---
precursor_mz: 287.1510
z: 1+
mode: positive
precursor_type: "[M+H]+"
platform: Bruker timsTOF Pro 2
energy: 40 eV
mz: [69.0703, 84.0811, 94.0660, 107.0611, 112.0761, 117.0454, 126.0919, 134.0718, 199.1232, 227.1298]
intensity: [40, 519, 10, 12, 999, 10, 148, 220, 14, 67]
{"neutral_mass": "286.1430", "precursor_ion": "C15H19N4O2+", "fragments": "134.0718 C7H8N3+; 112.0761 C6H10NO+; 84.0811 C5H10N+", "diagnostic_ions": "84.0811 = tetrahydropyridinium (piperidine type)", "formula": "C15H18N4O2", "rdbe": "9", "groups": "amide, benzene ring, piperidine, pyrazole", "smiles": "CC(=O)N1CCCC(C(=O)Nc2ccc3c[nH]nc3c2)C1"}
